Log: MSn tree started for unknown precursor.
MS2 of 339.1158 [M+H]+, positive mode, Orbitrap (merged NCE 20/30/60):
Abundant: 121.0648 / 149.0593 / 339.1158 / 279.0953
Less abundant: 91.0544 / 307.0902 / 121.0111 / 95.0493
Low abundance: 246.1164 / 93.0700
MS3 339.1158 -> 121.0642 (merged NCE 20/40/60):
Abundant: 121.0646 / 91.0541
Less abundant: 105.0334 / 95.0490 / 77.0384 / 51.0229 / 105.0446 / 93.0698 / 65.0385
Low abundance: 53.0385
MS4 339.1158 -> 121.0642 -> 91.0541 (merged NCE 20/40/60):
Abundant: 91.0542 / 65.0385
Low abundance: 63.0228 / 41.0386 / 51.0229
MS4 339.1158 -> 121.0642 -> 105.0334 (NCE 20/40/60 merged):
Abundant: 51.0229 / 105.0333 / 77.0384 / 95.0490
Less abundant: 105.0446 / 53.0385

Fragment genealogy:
C19H19N2O2S+ -(C11H10N2OS)-> C8H9O+ -(CH2O)-> C7H7+
C19H19N2O2S+ -(C11H10N2OS)-> C8H9O+ -(CH4)-> C7H5O+
1. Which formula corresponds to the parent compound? C19H18N2O2S
2. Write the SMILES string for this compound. COC(=O)C(Sc1nc2c(cc1C#N)CCCC2)c1ccccc1
